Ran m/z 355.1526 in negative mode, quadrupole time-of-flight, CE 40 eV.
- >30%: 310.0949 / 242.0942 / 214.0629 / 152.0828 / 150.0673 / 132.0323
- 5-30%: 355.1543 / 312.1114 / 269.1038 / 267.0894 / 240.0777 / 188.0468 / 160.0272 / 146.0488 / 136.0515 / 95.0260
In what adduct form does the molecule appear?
[M-H]-
Formula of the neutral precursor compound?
C17H20N6O3
Which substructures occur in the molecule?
amide; benzene ring; piperidine; imidazole
Can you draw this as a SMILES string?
CN(C)c1noc(C2CCN(C(=O)c3ccc4[nH]c(=O)[nH]c4c3)CC2)n1
Annotated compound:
5-{4-[3-(dimethylamino)-1,2,4-oxadiazol-5-yl]piperidine-1-carbonyl}-2,3-dihydro-1H-1,3-benzodiazol-2-one
